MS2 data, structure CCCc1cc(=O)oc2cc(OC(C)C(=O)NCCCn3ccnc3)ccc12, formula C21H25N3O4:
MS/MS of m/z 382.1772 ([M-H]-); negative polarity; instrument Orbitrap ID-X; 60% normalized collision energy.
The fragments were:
dominant: 67.0295	203.0702
intermediate: 118.0402	174.0310	202.0864
